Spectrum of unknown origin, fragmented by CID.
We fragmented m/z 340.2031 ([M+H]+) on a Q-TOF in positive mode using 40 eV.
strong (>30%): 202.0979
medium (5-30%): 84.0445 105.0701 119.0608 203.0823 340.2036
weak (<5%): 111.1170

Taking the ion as [M+H]+, the neutral mass is 340.2031 - 1.0073 = 339.1958 Da.
Formula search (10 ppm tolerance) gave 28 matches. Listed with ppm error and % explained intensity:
C13H25N9S +1.4 ppm, 93%
C20H25N3O2 +3.4 ppm, 100%
C13H22FN9O +7.9 ppm, 95%
C20H25N3O2 (+3.4 ppm, RDBE 10) gives the best fit to the product ions.
Fragment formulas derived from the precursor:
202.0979 C11H12N3O+, loss of C9H14O
105.0701 C8H9+, loss of C12H17N3O2
84.0445 C4H6NO+, loss of C16H20N2O
Solution: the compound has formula C20H25N3O2 and SMILES Cc1cc(=O)[nH]c(-c2ccc(NC(=O)C3CCCCC3(C)C)cc2)n1.
